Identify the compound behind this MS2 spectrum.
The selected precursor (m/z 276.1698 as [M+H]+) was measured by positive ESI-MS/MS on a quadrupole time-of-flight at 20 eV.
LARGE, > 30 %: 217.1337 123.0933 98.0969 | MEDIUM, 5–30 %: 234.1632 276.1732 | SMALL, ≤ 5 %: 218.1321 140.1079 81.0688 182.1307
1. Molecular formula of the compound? C15H21N3O2
2. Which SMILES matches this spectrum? CC(=O)NC1(c2noc(C3CC=CC3)n2)CCCCC1
3. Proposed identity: N-{1-[5-(cyclopent-3-en-1-yl)-1,2,4-oxadiazol-3-yl]cyclohexyl}acetamide
